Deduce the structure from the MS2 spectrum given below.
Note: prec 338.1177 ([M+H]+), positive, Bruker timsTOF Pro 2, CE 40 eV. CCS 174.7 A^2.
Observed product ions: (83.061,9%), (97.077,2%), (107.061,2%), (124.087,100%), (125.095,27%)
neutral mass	337.1096
precursor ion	C15H20N3O4S+
formula	C15H19N3O4S
rdbe	8
smiles	COC(=O)c1cccc(S(=O)(=O)Nc2c(C)c(C)nn2C)c1C
